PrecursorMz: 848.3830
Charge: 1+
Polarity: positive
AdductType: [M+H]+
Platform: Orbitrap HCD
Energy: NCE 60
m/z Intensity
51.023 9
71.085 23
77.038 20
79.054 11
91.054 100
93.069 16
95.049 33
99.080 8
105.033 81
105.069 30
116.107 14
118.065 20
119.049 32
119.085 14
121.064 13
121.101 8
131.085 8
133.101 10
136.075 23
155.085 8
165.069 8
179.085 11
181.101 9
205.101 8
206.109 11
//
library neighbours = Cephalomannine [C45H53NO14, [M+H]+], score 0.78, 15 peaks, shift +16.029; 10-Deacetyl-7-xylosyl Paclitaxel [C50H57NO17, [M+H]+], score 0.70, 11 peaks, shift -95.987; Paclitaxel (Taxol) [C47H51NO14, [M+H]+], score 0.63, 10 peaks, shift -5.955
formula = C46H57NO14
fragments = 105.033 C7H5O+, 95.049 C6H7O+, 91.054 C7H7+
class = Lipids and lipid-like molecules / Prenol lipids
smiles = CCCCCC(=O)NC(c1ccccc1)C(O)C(=O)OC1CC2(O)C(OC(=O)c3ccccc3)C3C4(OC(C)=O)COC4CC(O)C3(C)C(=O)C(OC(C)=O)C(=C1C)C2(C)C
name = Taxol C
